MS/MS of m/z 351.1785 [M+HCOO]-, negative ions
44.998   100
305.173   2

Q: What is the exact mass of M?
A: 306.1804
Q: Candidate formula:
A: C14H22N6O2
Q: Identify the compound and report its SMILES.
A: O=C(Nc1cnn(C(C)(C)C)c1)NC(C)(C)c1noc(C)n1
Q: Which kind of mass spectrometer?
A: Orbitrap ID-X, MSn scans merged into one pseudo-MS2
Q: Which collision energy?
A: merged NCE 15/20/40/60
